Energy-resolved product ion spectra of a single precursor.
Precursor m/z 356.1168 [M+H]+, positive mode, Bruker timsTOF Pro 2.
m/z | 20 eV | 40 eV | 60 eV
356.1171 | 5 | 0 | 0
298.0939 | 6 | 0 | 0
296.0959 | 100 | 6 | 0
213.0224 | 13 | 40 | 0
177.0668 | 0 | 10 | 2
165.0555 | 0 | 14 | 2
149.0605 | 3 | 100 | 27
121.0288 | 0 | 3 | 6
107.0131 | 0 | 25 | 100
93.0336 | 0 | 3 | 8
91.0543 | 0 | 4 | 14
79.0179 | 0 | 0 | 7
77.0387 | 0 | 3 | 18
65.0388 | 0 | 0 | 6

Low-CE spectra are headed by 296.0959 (C14H18NO4S+); high-CE spectra are headed by 107.0131 (C6H3O2+).
Question: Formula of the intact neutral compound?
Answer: C16H21NO6S
Question: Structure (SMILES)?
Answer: COC(=O)C1CCCCN1S(=O)(=O)c1ccc2c(c1)OCCCO2
Question: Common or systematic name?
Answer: methyl 1-(3,4-dihydro-2H-1,5-benzodioxepine-7-sulfonyl)piperidine-2-carboxylate
